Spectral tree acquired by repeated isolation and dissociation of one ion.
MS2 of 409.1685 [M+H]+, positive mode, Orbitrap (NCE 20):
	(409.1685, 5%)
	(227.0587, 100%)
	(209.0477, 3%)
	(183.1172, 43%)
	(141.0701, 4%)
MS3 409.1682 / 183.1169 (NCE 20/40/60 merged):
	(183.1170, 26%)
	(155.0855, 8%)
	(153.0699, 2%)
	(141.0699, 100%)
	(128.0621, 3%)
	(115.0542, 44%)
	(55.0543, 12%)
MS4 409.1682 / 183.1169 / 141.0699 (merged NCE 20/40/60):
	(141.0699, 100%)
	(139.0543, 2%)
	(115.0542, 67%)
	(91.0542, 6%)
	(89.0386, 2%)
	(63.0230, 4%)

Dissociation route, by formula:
C24H26ClN2O2+, minus C10H11ClN2O2 gives C14H15+, minus C3H6 gives C11H9+
{"formula": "C24H25ClN2O2", "class": "Benzenoids / Naphthalenes", "smiles": "CC(C)(Cc1ccc2ccccc2c1)NCC(O)COc1cccc(Cl)c1C#N"}
